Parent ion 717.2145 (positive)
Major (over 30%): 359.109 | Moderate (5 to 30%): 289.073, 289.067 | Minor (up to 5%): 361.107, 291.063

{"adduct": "[2M+H]+", "formula": "C15H22N2O4S2", "fragments": "359.109 C15H23N2O4S2+", "smiles": "CC(=O)NCc1ccc(S(=O)(=O)N(CC2CCOC2)C2CC2)s1", "name": "N-[(5-{cyclopropyl[(oxolan-3-yl)methyl]sulfamoyl}thiophen-2-yl)methyl]acetamide", "instrument": "Bruker timsTOF Pro 2", "collision_energy": "20 eV", "ccs": "240.2"}
